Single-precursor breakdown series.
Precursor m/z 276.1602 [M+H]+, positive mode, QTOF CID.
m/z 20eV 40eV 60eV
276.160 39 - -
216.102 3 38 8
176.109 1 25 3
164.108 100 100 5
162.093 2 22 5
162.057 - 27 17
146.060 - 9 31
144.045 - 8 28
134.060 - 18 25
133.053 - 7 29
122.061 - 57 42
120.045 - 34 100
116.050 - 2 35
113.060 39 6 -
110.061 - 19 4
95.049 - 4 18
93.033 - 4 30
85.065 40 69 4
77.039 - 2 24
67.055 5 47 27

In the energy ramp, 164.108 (C10H14NO+) starts as the base peak and 120.045 (C7H6NO+) ends as it.
Q: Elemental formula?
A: C16H21NO3
Q: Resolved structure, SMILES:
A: O1c2ccccc2N(C(=O)C2CCCOC2)CC1CC
